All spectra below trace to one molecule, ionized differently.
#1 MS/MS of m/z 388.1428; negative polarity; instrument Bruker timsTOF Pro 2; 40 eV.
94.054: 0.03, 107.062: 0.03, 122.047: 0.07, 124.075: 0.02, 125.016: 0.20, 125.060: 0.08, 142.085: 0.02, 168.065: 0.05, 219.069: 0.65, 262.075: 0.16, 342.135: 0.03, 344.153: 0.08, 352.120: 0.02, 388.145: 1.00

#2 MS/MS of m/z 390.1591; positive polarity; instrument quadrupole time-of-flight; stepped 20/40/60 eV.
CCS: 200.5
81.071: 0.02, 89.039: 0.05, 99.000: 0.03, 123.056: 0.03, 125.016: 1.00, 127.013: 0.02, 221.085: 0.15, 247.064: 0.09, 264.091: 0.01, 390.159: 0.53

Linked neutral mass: 389.1501 from 388.1428 as [M-H]-; 389.1518 from 390.1591 as [M+H]+
Q: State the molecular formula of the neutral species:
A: C20H24ClN3O3
Q: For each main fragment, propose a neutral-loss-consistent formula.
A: from the [M+H]+ precursor, 247.064 C13H12ClN2O+, 221.085 C12H14ClN2+, 125.016 C7H6Cl+, 89.039 C7H5+
Q: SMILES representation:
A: Cc1nn(Cc2ccccc2Cl)c(C)c1C(=O)NC1CCC(C(=O)O)CC1
